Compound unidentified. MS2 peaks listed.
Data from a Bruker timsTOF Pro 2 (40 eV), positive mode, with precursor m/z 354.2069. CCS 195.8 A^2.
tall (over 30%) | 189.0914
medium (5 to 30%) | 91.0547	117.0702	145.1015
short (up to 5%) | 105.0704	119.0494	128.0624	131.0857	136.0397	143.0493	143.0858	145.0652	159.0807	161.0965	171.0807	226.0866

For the [M+H]+ case the neutral comes to 354.2069 - 1.0073 = 353.1996 Da.
Neutral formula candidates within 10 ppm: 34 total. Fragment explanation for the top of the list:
C22H27NO3 +1.5 ppm, 100%
C16H28N5O2P +4.4 ppm, 99%
C15H24FN7O2 +5.9 ppm, 99%
Fragment-based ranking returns C22H27NO3; error = +1.5 ppm, RDBE = 10.
Assigned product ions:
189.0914 C12H13O2+, loss of C10H15NO
171.0807 C12H11O+, loss of C10H17NO2
145.1015 C11H13+, loss of C11H15NO3
117.0702 C9H9+, loss of C13H19NO3
91.0547 C7H7+, loss of C15H21NO3; benzyl/tropylium
Give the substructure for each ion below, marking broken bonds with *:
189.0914 *C(=O)c1cccc(C2CCCOC2)c1
Here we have N-(5-tert-butyl-2-hydroxyphenyl)-3-(oxan-3-yl)benzamide, C22H27NO3, whose SMILES is CC(C)(C)c1ccc(O)c(NC(=O)c2cccc(C3CCCOC3)c2)c1.
